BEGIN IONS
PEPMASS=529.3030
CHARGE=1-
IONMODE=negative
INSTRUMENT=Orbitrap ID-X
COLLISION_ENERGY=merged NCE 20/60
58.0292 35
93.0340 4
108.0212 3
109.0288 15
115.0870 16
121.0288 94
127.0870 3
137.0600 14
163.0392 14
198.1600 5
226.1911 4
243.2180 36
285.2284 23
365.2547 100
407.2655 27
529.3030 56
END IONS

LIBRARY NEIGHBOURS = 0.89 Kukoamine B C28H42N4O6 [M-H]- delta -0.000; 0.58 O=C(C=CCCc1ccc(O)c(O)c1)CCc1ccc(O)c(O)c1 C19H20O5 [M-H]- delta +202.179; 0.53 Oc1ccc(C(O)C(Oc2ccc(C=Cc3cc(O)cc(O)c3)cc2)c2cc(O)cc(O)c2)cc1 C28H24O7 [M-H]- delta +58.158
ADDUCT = [M-H]-
NEUTRAL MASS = 530.3104
CANDIDATE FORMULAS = C26H44F2N4O3S (+0.1 ppm), C28H42N4O6 (-0.3 ppm), C27H37F3N8 (+1.8 ppm), C18H43FN10O5S (-3.7 ppm); 90 CHNOPSFCl formulas within 5 ppm
FORMULA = C28H42N4O6
PRECURSOR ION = C28H41N4O6-
FRAGMENTS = 407.2655 C21H35N4O4-, 365.2547 C19H33N4O3-, 243.2180 C12H27N4O-, 121.0288 C7H5O2-, 58.0292 C2H4NO-
RDBE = 10
CLASS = Phenols
SMILES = O=C(CCc1ccc(O)c(O)c1)NCCCNCCCCNCCCNC(=O)CCc1ccc(O)c(O)c1
NAME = Kukoamine A
